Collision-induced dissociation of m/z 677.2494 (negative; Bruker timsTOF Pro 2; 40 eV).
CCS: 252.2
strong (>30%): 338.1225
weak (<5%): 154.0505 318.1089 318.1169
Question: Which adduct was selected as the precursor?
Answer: [2M-H]-
Question: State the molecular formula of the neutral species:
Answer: C17H19F2NO4
Question: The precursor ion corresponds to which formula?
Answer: C34H37F4N2O8-
Question: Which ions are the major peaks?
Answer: 154.0505 C7H8NO3-
Question: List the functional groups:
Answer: carboxylic acid, amide, benzene ring, aryl fluoride
Question: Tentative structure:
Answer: CC1CC(C(=O)NC2(c3ccc(F)cc3F)CCC2)OC1C(=O)O
